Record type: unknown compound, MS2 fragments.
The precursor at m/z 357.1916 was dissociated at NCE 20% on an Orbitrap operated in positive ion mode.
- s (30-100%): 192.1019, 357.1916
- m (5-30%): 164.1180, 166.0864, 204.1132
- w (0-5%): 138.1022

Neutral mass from [M+H]+: 357.1916 - 1.0073 = 356.1843 Da.
There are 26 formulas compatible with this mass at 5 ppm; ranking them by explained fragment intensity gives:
C14H25ClN8O +1.0 ppm, 100%
C13H25N8O2P +1.4 ppm, 100%
C19H24N4O3 -1.5 ppm, 100%
C12H21FN10O2 +2.9 ppm, 100%
Parsimony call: C19H24N4O3 (-1.5 ppm, RDBE 10) beats C14H25ClN8O, which covers the fragments equally but needs more heteroatom kinds.
Key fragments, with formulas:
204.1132 C11H14N3O+, loss of C8H11NO2
192.1019 C11H14NO2+, loss of C8H11N3O
166.0864 C9H12NO2+, loss of C10H13N3O
164.1180 C9H14N3+, loss of C10H11NO3
Fragment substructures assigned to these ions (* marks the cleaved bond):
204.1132 *CCC(C(*)=O)N(C)c1nc(C)cc(C)n1
166.0864 *CN(*)c1cc(OC)cc(OC)c1
164.1180 *CC(*)N(C)c1nc(C)cc(C)n1
Answer: C19H24N4O3, COc1cc(OC)cc(N2CCC(N(C)c3nc(C)cc(C)n3)C2=O)c1
